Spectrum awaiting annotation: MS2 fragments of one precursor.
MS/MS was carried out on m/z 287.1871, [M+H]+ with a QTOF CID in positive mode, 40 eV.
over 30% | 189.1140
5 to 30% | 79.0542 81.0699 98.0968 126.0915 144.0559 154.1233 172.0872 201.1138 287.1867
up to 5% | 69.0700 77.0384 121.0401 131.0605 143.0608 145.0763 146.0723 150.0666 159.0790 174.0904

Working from [M+H]+: M = 287.1871 - 1.0073 = 286.1798 Da.
10 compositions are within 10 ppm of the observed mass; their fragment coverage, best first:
C16H22N4O +1.6 ppm, 100%
C14H27N2O2P -4.2 ppm, 94%
C15H27ClN2O -4.8 ppm, 93%
Selected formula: C16H22N4O (error +1.6 ppm, RDBE 8).
Product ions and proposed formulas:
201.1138 C11H13N4+, loss of C5H10O
189.1140 C10H13N4+, loss of C6H10O
172.0872 C10H10N3+, loss of C6H13NO
144.0559 C8H6N3+, loss of C8H17NO
98.0968 C6H12N+, loss of C10H11N3O
81.0699 C6H9+, loss of C10H14N4O
79.0542 C6H7+, loss of C10H16N4O
Cleavage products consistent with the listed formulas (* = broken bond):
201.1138 *C(*)Nc1nc(N(C)C)c2ccccc2n1
189.1140 *Nc1nc(N(C)C)c2ccccc2n1
172.0872 *c1nc(N(C)C)c2ccccc2n1
144.0559 *Nc1nc(*)c2ccccc2n1
This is N4,N4-dimethyl-N2-(oxepan-4-yl)quinazoline-2,4-diamine (C16H22N4O): CN(C)c1nc(NC2CCCOCC2)nc2ccccc12
